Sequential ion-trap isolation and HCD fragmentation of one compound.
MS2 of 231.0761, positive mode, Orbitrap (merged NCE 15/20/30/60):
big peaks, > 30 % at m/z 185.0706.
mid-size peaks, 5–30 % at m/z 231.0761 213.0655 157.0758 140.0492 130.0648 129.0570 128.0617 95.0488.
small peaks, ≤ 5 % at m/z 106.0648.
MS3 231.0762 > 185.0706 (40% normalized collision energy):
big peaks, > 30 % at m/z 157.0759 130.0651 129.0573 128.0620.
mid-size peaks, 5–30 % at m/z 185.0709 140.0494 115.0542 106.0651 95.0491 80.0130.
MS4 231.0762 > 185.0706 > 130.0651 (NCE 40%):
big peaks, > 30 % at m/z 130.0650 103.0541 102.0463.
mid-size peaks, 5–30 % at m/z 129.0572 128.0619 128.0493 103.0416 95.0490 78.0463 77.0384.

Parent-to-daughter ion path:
C12H11N2O3+ -(CH2O2)-> C11H9N2O+ -(C2HNO)-> C9H8N+
Adduct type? [M+H]+. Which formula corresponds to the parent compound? C12H10N2O3. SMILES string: O=C(O)Cn1nc(-c2ccccc2)ccc1=O.
